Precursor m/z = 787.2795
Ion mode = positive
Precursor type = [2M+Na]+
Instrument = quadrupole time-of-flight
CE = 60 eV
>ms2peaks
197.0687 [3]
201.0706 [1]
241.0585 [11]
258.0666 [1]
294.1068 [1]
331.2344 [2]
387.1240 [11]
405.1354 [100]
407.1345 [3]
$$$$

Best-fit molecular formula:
C20H19FN4O3
Degrees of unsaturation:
13
Groups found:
amide, methoxy, benzene ring, pyrazole, aryl fluoride
What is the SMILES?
COc1cn(-c2ccccc2)nc1C(=O)N(C)CC(=O)Nc1cccc(F)c1
